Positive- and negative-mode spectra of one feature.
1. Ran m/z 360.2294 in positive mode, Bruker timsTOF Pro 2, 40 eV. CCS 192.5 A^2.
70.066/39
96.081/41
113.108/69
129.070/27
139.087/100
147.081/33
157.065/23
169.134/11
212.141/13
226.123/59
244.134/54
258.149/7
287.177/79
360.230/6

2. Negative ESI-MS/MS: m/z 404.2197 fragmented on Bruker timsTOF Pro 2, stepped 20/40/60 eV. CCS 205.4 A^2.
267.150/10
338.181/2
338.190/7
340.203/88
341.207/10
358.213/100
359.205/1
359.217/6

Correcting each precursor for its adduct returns 359.2221 from 360.2294 as [M+H]+, 359.2215 from 404.2197 as [M+HCOO]-.
Formula: C20H29N3O3
Fragments: from the [M+H]+ precursor, 287.177 C17H23N2O2+, 244.134 C15H18NO2+, 226.123 C15H16NO+, 139.087 C7H11N2O+, 113.108 C6H13N2+
Smiles: CN(C)C(=O)CN1CCC(NC(=O)C2(O)CCc3ccccc3C2)CC1
